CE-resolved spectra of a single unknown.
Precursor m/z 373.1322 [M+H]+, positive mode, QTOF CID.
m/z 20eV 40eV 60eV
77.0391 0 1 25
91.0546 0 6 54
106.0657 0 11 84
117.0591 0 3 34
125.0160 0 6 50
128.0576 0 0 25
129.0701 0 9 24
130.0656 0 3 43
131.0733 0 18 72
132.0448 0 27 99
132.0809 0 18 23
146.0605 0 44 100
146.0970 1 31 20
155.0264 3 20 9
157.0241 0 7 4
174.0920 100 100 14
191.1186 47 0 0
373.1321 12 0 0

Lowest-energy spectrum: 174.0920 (C11H12NO+) on top. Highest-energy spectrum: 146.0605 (C9H8NO+) on top.
Identify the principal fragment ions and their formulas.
191.1186 C11H15N2O+; 174.0920 C11H12NO+; 155.0264 C8H8ClO+; 146.0970 C10H12N+; 146.0605 C9H8NO+; 132.0809 C9H10N+; 132.0448 C8H6NO+; 131.0733 C9H9N+
Q: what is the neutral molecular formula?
C20H21ClN2O3
Annotated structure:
COc1ccc(Cl)cc1CC(=O)NCc1cccc(NC(=O)C2CC2)c1
Which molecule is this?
N-(3-{[2-(5-chloro-2-methoxyphenyl)acetamido]methyl}phenyl)cyclopropanecarboxamide
